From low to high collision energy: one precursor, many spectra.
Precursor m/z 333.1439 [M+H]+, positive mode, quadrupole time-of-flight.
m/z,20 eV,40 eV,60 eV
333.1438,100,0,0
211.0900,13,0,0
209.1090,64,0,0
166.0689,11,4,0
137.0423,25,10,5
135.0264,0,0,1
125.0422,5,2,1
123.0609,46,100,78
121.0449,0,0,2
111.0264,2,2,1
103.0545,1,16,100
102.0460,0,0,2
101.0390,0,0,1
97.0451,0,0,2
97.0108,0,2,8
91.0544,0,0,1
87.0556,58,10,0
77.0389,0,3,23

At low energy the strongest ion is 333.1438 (C18H22FN2OS+), but at high energy 103.0545 (C8H7+) outgrows it.
1. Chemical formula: C18H21FN2OS
2. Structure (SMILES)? CC(NC(=O)CN1CCc2sccc2C1C)c1ccc(F)cc1
3. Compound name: N-[1-(4-fluorophenyl)ethyl]-2-{4-methyl-4H,5H,6H,7H-thieno[3,2-c]pyridin-5-yl}acetamide
